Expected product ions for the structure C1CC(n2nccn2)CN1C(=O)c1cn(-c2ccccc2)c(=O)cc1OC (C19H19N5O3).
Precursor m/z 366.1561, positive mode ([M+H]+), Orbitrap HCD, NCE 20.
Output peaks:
strong (>30%): 228.0658 [C13H10NO3+] 366.1563 [C19H20N5O3+]
weak (<5%): 214.0501 [C12H8NO3+] 232.0608 283.1082 [C16H15N2O3+]
